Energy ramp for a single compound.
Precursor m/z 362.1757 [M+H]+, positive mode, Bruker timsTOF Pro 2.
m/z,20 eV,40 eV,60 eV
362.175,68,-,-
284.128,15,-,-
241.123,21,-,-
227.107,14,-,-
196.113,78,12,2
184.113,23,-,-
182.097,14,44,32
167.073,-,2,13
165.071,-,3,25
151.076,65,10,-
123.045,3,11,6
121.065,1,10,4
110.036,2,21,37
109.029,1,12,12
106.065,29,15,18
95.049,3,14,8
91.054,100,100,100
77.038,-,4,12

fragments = 284.128 C17H18NO3+, 196.113 C14H14N+, 184.113 C13H14N+, 182.097 C13H12N+, 165.071 C13H9+, 151.076 C9H11O2+, 123.045 C7H7O2+, 121.065 C8H9O+
formula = C23H23NO3
smiles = CCOc1ccc(OCC(=O)Nc2ccccc2Cc2ccccc2)cc1
